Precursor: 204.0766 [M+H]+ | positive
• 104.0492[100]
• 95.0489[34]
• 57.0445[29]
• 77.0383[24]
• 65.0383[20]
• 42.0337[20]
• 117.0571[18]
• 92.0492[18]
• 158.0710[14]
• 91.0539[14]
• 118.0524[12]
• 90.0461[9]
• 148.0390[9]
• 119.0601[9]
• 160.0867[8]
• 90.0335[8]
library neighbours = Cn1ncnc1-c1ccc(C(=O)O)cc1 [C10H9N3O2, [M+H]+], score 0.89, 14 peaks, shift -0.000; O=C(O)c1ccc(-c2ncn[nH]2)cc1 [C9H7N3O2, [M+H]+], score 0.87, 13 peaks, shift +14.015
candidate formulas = C10H9N3O2 (-0.8 ppm), C7H13ClF3N (+2.3 ppm), C5H10ClN7 (+3.5 ppm)
formula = C10H9N3O2
fragments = 160.0867 C9H10N3+, 158.0710 C9H8N3+, 95.0489 C6H7O+, 77.0383 C6H5+
groups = carboxylic acid; benzene ring
name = 4-(1-methyl-1H-1,2,4-triazol-3-yl)benzoic acid
smiles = O=C(O)c1ccc(-c2ncn(C)n2)cc1
instrument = Orbitrap ID-X
collision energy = NCE 60%
